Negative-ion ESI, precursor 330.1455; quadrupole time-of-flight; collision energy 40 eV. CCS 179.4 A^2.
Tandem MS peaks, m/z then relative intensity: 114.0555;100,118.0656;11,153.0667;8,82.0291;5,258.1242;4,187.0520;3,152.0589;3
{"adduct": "[M-H]-", "formula": "C17H21N3O4", "groups": "carboxylic acid; amide; urea; benzene ring; pyrrolidine", "name": "1-[2-(2-oxo-4-phenyl-1,3-diazinan-1-yl)acetyl]pyrrolidine-2-carboxylic acid", "smiles": "O=C(O)C1CCCN1C(=O)CN1CCC(c2ccccc2)NC1=O"}
